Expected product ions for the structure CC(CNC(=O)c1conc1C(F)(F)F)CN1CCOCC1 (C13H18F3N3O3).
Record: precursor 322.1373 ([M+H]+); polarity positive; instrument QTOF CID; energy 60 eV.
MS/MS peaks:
163.9957 | 100 <C5HF3NO2+> / 68.9953 | 40 <CF3+> / 136.0008 | 15 <C4HF3NO+> / 115.9947 | 13 <C4F2NO+> / 72.0814 | 3 <C4H10N+> / 100.0763 | 2 <C5H10NO+> / 121.0038 | 2 <C5HN2O2+>
CCS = 165.3
